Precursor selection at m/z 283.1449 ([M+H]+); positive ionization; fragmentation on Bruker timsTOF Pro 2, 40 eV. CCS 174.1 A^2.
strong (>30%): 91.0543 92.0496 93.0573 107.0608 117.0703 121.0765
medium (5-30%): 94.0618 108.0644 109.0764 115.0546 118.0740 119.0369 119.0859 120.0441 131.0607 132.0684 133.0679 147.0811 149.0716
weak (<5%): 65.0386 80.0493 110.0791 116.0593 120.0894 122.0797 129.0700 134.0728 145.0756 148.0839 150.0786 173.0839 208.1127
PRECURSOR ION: C17H19N2O2+
FRAGMENTS: 147.0811 C10H11O+; 121.0765 C7H9N2+; 119.0859 C9H11+; 117.0703 C9H9+; 107.0608 C6H7N2+; 93.0573 C6H7N+; 92.0496 C6H6N+; 91.0543 C7H7+
FORMULA: C17H18N2O2
RDBE: 10
SMILES: O=C(COc1ccc2c(c1)CCC2)NCc1ccccn1
NAME: 2-(2,3-dihydro-1H-inden-5-yloxy)-N-[(pyridin-2-yl)methyl]acetamide
